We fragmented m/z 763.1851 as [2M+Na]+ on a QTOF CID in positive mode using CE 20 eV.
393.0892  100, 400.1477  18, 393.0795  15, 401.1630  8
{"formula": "C19H18N2O4S", "rdbe": "12"}
